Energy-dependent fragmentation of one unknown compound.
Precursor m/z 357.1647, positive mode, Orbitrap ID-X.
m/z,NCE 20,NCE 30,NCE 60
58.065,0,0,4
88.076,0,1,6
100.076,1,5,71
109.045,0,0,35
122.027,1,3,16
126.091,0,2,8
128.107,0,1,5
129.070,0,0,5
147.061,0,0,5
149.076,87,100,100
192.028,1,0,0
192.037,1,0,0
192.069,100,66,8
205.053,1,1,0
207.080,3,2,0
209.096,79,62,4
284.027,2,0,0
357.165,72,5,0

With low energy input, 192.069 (C7H14NO3S+) is the prominent product ion; with high energy input, 149.076 (C10H10F+) is.
Adduct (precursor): [M+H]+
MS2 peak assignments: 192.069 C7H14NO3S+, 149.076 C10H10F+, 122.027 C3H8NO2S+, 109.045 C7H6F+, 100.076 C5H10NO+
What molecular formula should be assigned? C17H25FN2O3S
Structure, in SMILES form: O=S(=O)(CCCN1CCOCC1)NC1CCCc2ccc(F)cc21
